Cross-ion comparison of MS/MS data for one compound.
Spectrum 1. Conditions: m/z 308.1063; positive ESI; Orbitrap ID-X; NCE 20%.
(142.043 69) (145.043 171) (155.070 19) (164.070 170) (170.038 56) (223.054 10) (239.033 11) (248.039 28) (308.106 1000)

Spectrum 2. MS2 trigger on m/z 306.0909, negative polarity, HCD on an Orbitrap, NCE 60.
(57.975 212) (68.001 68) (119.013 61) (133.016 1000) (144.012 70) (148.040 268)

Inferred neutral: 307.0990 from 308.1063 as [M+H]+, 307.0982 from 306.0909 as [M-H]-
1. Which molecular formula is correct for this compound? C14H17N3O3S
2. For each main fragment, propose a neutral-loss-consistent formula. from the [M-H]- precursor, 148.040 C8H6NO2-, 119.013 C7H3O2-, 68.001 C2N2O-, 57.975 CNS-
3. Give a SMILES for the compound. COc1ccc(C=NNC2=NC(=O)C(C)(C)S2)cc1OC
